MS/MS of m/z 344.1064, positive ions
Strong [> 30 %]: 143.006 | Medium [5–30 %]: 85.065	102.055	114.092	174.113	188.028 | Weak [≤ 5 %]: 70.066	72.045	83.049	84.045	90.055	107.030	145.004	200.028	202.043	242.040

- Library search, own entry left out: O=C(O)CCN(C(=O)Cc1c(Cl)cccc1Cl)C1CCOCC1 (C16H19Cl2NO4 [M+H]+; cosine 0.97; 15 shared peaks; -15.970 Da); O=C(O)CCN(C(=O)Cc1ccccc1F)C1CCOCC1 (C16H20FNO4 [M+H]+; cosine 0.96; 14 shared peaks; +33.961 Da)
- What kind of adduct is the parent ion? [M+H]+
- Exact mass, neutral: 343.0987
- Which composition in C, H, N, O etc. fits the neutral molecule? C16H19ClFNO4
- Top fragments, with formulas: 174.113 C8H16NO3+; 143.006 C7H5ClF+; 114.092 C6H12NO+; 102.055 C4H8NO2+; 85.065 C5H9O+
- Can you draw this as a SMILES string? O=C(O)CCN(C(=O)Cc1c(F)cccc1Cl)C1CCOCC1
- Which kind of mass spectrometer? Bruker timsTOF Pro 2
- Energy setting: 40 eV
- Collision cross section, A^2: 170.1
